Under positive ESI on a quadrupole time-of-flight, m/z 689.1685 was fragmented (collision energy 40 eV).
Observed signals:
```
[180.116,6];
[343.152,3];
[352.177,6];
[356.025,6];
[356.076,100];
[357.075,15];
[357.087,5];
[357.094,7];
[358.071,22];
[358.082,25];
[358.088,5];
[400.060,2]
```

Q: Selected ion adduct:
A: [2M+Na]+
Q: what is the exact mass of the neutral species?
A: 333.0880
Q: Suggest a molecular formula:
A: C16H16ClN3O3
